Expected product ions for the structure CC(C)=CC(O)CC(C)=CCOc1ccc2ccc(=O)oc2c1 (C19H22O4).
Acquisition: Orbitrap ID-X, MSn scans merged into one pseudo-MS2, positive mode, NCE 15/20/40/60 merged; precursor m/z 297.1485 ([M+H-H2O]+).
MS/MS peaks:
#mz	int
229.0861	7
189.0548	3
187.0392	5
163.0390	100
135.1169	9
131.0491	5
119.0491	14
107.0855	7
107.0490	49
95.0491	11
93.0698	9
91.0541	24
79.0541	6
77.0385	14
65.0385	5
51.0229	5
